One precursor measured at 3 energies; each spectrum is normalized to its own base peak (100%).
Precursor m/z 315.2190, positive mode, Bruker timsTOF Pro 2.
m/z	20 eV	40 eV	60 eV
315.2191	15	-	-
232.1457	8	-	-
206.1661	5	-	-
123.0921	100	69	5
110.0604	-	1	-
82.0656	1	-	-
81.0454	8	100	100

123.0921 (C7H11N2+) is most intense at low collision energy but is overtaken by 81.0454 (C4H5N2+) at high collision energy.
ADDUCT	[M+H]+
FORMULA	C18H26N4O
SMILES	C1CN(Cc2cnn(C(C)C)c2)CCC1Oc1cccc(C)n1
NAME	2-methyl-6-[(1-{[1-(propan-2-yl)-1H-pyrazol-4-yl]methyl}piperidin-4-yl)oxy]pyridine
